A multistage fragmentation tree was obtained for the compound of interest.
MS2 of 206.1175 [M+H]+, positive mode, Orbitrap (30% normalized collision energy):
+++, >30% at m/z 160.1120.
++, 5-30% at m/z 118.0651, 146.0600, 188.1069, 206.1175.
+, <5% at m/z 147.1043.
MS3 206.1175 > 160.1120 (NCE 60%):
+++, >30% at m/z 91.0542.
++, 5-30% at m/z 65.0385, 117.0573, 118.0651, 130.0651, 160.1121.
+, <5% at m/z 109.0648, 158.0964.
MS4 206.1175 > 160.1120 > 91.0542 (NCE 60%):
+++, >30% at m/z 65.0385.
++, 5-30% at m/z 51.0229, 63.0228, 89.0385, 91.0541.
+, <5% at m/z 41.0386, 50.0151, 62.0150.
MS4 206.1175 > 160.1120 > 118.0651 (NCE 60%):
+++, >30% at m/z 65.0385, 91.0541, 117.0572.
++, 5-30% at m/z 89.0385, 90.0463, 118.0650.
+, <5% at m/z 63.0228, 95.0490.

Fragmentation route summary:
C12H16NO2+ -(CH2O2)-> C11H14N+ -(C4H7N)-> C7H7+
C12H16NO2+ -(CH2O2)-> C11H14N+ -(C3H6)-> C8H8N+
Question: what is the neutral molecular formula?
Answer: C12H15NO2
Question: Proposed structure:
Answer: O=C(O)Cc1ccccc1N1CCCC1
Question: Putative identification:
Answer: 2-[2-(pyrrolidin-1-yl)phenyl]acetic acid
